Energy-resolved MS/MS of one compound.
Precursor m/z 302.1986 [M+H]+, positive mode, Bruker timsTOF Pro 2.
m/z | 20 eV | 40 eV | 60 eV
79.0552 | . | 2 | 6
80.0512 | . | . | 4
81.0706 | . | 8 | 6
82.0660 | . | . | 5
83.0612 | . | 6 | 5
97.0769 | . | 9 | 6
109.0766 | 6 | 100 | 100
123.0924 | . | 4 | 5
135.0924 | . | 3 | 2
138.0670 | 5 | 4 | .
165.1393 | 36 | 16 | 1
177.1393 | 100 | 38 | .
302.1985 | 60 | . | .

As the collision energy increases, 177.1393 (C11H17N2+) gives way to 109.0766 (C6H9N2+) as the dominant ion.
Fragments	177.1393 C11H17N2+; 165.1393 C10H17N2+; 109.0766 C6H9N2+
Formula	C16H23N5O
Smiles	COc1cc(NCc2cn(C)nc2C2CCCCC2)ncn1
Name	N-[(3-cyclohexyl-1-methyl-1H-pyrazol-4-yl)methyl]-6-methoxypyrimidin-4-amine
